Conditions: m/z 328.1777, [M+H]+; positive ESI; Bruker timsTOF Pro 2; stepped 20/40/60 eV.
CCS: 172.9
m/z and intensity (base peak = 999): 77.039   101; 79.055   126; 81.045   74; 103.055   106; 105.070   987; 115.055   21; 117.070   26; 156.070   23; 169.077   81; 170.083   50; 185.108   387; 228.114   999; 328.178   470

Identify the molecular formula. C17H21N5O2. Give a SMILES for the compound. c1cn(CCc2ccccc2)c(CNC(=O)N2CCNC(=O)C2)n1.
